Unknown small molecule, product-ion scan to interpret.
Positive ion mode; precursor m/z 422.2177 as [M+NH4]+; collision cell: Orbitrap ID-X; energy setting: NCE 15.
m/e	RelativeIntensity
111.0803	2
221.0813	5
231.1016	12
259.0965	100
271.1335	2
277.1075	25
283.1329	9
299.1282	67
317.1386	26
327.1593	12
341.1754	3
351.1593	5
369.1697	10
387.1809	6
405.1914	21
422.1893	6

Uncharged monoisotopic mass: 404.1835. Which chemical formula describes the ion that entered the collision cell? C22H32NO7+. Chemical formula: C22H28O7. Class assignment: Organoheterocyclic compounds / Furofurans. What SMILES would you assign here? COc1cc(=O)oc(C=CC=CC=CC2OC3OC(C)C(C)(O)C3(C)C2O)c1C. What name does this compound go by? Asteltoxin C. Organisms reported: Pochonia bulbillosa.
